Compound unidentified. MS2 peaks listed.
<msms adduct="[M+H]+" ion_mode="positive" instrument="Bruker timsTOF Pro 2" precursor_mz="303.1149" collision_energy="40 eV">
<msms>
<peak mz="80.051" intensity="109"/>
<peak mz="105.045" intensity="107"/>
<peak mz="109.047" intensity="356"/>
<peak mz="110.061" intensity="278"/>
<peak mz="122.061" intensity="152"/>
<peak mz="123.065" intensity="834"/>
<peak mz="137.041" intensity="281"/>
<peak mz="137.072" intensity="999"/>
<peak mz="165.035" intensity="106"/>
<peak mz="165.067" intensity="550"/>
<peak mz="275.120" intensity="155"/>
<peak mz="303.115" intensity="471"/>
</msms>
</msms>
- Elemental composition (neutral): C16H15FN2O3
- Tentative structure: COc1cc(CNC(=O)C2Cc3cc(F)ccc3O2)ccn1
